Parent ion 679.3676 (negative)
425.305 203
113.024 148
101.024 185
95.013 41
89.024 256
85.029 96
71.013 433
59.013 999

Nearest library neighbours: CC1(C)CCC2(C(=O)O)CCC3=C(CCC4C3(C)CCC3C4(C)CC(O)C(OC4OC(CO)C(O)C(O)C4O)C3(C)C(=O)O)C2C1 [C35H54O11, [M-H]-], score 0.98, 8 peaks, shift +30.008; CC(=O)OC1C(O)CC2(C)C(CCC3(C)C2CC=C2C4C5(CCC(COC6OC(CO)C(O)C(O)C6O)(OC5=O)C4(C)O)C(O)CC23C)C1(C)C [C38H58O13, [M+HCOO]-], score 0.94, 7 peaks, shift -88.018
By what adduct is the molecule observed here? [M-H]-
Chemical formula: C36H56O12
Ion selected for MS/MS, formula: C36H55O12-
Assign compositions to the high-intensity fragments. 425.305 C28H41O3-, 113.024 C5H5O3-, 101.024 C4H5O3-, 95.013 C5H3O2-, 89.024 C3H5O3-, 85.029 C4H5O2-, 71.013 C3H3O2-, 59.013 C2H3O2-
How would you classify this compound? Lipids and lipid-like molecules / Prenol lipids
State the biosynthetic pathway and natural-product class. Terpenoids; Triterpenoids; Oleanane triterpenoids
What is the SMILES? CC1(C)CCC2(C(=O)O)CCC3(CO)C(=CCC4C5(C)CC(O)C(OC6OC(CO)C(O)C(O)C6O)C(C)(C(=O)O)C5CCC43C)C2C1
Putative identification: Tenuifolin
Taxonomic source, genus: Polygala
MS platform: Orbitrap ID-X
Which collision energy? NCE 60
